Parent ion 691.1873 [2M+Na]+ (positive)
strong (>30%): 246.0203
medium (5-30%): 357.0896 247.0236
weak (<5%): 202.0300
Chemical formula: C16H18N2O4S. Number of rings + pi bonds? 9. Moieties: carboxylic acid, amide, piperidine, thiophene. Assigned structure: Cc1oc(-c2cccs2)nc1CC(=O)N1CCCCC1C(=O)O. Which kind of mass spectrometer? Bruker timsTOF Pro 2. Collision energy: 60 eV. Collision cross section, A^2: 243.1.
